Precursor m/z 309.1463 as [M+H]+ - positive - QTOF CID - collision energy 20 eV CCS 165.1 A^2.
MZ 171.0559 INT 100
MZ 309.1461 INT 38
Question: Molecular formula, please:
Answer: C16H16N6O
Question: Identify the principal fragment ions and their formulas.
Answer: 171.0559 C10H7N2O+
Question: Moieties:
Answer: amide; benzene ring; pyrazole
Question: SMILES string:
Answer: Cc1nnc2n1CCN(C(=O)c1ccccc1-n1cccn1)C2
